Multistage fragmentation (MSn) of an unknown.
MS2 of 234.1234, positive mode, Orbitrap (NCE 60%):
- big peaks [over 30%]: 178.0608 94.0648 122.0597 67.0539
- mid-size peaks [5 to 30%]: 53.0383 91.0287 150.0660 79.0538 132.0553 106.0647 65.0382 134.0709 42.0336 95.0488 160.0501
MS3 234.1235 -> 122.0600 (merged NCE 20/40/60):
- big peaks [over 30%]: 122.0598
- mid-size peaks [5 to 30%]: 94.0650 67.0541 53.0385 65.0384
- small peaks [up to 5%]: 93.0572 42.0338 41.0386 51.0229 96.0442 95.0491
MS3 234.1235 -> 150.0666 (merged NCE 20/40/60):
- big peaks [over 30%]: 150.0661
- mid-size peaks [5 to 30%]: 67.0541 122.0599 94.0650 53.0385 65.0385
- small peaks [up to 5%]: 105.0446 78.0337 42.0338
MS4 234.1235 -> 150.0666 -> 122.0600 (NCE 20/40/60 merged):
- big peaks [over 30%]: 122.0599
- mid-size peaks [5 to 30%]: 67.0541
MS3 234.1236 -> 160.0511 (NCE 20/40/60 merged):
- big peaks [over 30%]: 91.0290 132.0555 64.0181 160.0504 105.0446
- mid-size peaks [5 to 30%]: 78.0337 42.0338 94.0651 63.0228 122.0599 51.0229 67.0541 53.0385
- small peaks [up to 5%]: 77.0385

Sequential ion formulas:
C12H16N3O2+ -(C5H8O)-> C7H8N3O+ -(N2)-> C7H8NO+
C12H16N3O2+ -(C4H10O)-> C8H6N3O+
Adduct: [M+H]+
Formula: C12H15N3O2
Smiles: c1nn(C(C)CC)c2nc(C)cc(C(=O)O)c12
